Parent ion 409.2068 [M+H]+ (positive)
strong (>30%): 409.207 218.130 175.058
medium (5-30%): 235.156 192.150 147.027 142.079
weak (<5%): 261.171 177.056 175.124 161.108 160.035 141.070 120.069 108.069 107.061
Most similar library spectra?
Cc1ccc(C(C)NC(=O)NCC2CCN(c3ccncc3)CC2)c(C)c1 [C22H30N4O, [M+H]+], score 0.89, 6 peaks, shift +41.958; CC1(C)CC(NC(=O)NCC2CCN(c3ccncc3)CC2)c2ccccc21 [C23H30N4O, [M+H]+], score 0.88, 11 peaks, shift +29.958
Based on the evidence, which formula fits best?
C23H28N4OS
Please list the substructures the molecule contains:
urea; benzene ring; pyridine; piperidine; thiophene
Suggested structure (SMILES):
Cc1c(C(C)NC(=O)NCC2CCN(c3ccncc3)CC2)sc2ccccc12
Instrument:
Bruker timsTOF Pro 2
Which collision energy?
20/40/60 eV combined
CCS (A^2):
189.7
